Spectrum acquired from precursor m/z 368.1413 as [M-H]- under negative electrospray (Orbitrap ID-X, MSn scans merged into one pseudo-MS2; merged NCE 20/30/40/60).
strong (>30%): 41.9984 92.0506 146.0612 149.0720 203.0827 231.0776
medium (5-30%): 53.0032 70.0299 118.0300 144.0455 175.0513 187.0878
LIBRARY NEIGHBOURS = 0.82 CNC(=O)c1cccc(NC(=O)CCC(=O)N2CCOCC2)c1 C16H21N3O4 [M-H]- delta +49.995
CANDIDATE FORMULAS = C17H25Cl2N5 (-0.3 ppm), C20H20FN3O3 (-0.8 ppm), C21H24NO3P (-2.2 ppm), C15H24ClN7S (-4.5 ppm), C9H23ClF3N7O3 (-4.7 ppm); 39 CHNOPSFCl formulas within 5 ppm
FORMULA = C20H20FN3O3
DIAGNOSTIC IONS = 41.9984 = cyanate
GROUPS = amide; lactam; benzene ring; aryl fluoride
SMILES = CNC(=O)c1cccc(NC(=O)C2CC(=O)N(c3ccc(F)c(C)c3)C2)c1
